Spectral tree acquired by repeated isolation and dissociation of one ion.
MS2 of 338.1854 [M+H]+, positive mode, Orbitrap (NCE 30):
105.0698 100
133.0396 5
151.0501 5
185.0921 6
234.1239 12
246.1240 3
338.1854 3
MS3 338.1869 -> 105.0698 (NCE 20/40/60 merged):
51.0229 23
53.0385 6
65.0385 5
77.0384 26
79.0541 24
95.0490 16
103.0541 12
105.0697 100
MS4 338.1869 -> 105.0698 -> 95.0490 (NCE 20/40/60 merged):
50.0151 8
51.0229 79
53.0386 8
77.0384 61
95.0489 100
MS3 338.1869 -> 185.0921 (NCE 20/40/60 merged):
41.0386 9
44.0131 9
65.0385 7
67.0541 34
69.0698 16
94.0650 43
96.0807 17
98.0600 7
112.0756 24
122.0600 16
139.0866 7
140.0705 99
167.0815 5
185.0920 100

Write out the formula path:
C20H24N3O2+ -(C12H15N3O2)-> C8H9+
- Provide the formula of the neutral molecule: C20H23N3O2
- Elucidated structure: c1(=O)c2cccnc2n(Cc2ccc(C)cc2)c(=O)n1CCC(C)C
- Name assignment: 3-(3-methylbutyl)-1-[(4-methylphenyl)methyl]-1H,2H,3H,4H-pyrido[2,3-d]pyrimidine-2,4-dione
